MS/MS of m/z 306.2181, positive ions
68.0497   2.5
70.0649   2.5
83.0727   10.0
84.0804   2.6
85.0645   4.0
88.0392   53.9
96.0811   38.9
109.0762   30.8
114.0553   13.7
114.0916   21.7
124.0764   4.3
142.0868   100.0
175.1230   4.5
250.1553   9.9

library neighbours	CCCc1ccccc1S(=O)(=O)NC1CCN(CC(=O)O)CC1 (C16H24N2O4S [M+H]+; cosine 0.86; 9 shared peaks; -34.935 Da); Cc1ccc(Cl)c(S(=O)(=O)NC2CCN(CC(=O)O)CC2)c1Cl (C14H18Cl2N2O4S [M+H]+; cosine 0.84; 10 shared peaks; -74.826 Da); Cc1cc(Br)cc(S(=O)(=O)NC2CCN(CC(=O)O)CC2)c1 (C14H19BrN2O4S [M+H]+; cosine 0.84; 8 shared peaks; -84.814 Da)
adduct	[M+H]+
neutral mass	305.2103
formula	C17H27N3O2
fragments	142.0868 C7H12NO2+; 114.0916 C6H12NO+; 109.0762 C6H9N2+; 96.0811 C6H10N+; 88.0392 C3H6NO2+
diagnostic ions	84.0804 = tetrahydropyridinium (piperidine type)
smiles	Cc1cccc(NC2CCN(CC(=O)OC(C)(C)C)CC2)n1
name	tert-butyl 2-{4-[(6-methylpyridin-2-yl)amino]piperidin-1-yl}acetate
instrument	Bruker timsTOF Pro 2
collision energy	40 eV
ccs	173.5
